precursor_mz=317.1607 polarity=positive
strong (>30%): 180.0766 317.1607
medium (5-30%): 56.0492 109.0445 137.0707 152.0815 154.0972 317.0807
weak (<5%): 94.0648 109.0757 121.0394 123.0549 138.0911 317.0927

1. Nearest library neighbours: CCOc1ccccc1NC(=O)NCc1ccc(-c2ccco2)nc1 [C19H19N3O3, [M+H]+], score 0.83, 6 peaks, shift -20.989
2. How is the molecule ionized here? [M+H]+
3. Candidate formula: C16H20N4O3
4. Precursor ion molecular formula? C16H21N4O3+
5. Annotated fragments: 180.0766 C8H10N3O2+; 154.0972 C7H12N3O+; 137.0707 C7H9N2O+
6. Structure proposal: COc1ccc(NC(=O)Nc2c(C)nc(OC)nc2C)c(C)c1
7. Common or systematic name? 1-(4-methoxy-2-methylphenyl)-3-(2-methoxy-4,6-dimethylpyrimidin-5-yl)urea
8. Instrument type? Orbitrap ID-X
9. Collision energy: stepped or merged NCE 20/30/60
